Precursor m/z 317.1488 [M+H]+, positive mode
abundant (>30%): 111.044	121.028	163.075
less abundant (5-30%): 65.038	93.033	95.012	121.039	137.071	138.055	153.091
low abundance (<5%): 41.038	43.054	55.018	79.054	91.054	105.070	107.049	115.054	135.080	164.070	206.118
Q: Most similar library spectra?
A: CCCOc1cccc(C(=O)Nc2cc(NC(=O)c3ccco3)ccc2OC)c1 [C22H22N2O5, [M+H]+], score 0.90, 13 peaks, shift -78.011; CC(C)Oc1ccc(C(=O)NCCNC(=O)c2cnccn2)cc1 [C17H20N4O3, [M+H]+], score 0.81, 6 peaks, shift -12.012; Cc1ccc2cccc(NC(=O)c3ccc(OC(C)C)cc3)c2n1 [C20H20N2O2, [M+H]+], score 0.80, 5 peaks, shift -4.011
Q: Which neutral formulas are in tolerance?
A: C18H21FN2S (+1.8 ppm), C17H20N2O4 (-2.5 ppm), C8H22FN6O4P (-2.8 ppm), C17H23ClF2O (+3.1 ppm), C11H25ClN2O6 (+4.5 ppm); 20 CHNOPSFCl formulas within 5 ppm
Q: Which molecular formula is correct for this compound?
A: C17H20N2O4
Q: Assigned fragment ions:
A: 163.075 C10H11O2+; 138.055 C7H8NO2+; 137.071 C7H9N2O+; 121.028 C7H5O2+; 95.012 C5H3O2+; 93.033 C6H5O+; 79.054 C6H7+; 65.038 C5H5+
Q: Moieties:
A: amide, benzene ring, furan
Q: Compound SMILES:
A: CCCOc1cccc(C(=O)NCCNC(=O)c2ccco2)c1
Q: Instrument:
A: Orbitrap ID-X
Q: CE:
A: 60% (normalized)
